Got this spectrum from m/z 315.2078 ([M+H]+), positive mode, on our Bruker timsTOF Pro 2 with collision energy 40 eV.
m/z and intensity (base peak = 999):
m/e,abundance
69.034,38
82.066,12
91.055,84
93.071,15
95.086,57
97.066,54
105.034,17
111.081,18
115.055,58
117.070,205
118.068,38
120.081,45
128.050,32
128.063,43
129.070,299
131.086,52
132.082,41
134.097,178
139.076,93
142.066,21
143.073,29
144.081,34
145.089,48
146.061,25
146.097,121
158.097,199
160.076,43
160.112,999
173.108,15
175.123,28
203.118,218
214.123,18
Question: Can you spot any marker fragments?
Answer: 91.055 = benzyl/tropylium
Question: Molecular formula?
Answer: C19H26N2O2
Question: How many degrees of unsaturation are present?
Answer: 8
Question: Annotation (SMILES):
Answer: C=C(C)C1OCCC1C(=O)NC1CCN(C)C1c1ccccc1
